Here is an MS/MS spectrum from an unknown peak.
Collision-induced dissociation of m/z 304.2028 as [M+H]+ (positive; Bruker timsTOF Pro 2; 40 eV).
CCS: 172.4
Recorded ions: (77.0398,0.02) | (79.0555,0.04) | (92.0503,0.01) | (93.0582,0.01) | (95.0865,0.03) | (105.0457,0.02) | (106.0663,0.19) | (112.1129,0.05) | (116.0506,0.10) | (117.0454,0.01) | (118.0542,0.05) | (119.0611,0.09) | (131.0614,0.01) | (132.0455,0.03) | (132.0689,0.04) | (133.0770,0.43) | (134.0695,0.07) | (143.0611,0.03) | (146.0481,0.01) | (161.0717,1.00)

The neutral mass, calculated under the [M+H]+ assumption, is 304.2028 - 1.0073 = 303.1955 Da.
10 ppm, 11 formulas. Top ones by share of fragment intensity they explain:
C10H25N9S +0.5 ppm, 16%
C14H26FN3O3 -1.0 ppm, 12%
C17H25N3O2 +2.8 ppm, 97%
C10H22FN9O +7.9 ppm, 20%
C12H23F2N7 -9.2 ppm, 20%
The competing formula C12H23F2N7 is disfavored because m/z 161.0717, explained by C17H25N3O2 as C9H9N2O+, is not a subformula ion of it.
Formula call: C17H25N3O2 | +2.8 ppm | RDBE 7
Sub-formulas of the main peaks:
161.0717 C9H9N2O+, loss of C8H17NO
133.0770 C8H9N2+, loss of C9H17NO2
119.0611 C7H7N2+, loss of C10H19NO2
118.0542 C7H6N2+, loss of C10H20NO2
106.0663 C7H8N+, loss of C10H18N2O2
Likely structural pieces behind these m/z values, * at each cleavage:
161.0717 *Cc1c[nH]nc1-c1ccc(C)o1
The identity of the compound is c1(C)ccc(-c2n[nH]cc2CNCC2(OC)CCCCC2)o1, formula C17H25N3O2.
